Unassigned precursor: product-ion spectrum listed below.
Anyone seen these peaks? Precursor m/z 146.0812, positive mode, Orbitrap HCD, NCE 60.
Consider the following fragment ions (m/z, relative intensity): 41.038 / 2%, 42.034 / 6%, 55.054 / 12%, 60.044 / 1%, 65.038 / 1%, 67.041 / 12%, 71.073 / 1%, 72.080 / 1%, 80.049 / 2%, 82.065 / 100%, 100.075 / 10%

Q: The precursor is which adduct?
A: [M+H]+
Q: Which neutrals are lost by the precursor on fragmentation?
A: CH2O2 (formic acid (or H2O + CO)) to 100.075
Q: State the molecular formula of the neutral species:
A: C6H11NO3
Q: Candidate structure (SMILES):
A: CC1(C(=O)O)CC(O)CN1
Q: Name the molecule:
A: 4-Hydroxy-2-methylpyrrolidine-2-carboxylic acid
